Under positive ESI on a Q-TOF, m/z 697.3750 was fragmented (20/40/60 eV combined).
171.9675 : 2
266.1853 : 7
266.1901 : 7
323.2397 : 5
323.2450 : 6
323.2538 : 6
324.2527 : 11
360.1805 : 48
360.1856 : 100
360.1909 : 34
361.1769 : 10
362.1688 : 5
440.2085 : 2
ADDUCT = [2M+Na]+
FORMULA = C16H27N5OS
SMILES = CCc1nsc(N2CCCN(CC(=O)N(C)CC3CC3)CC2)n1
NAME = N-(cyclopropylmethyl)-2-[4-(3-ethyl-1,2,4-thiadiazol-5-yl)-1,4-diazepan-1-yl]-N-methylacetamide
